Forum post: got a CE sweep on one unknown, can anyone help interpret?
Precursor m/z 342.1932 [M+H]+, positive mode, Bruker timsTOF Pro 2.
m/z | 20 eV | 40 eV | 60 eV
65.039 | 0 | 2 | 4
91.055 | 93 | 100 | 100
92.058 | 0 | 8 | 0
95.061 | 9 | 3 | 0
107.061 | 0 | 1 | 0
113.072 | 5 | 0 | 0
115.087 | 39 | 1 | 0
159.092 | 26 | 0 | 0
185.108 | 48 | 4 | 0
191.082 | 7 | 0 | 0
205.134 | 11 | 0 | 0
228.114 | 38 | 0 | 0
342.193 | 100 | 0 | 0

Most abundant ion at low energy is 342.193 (C18H24N5O2+); at high energy it is 91.055 (C7H7+).
{"formula": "C18H23N5O2", "smiles": "CCN1CN(C(=O)NC(C)c2cnn(Cc3ccccc3)c2)CC1=O"}
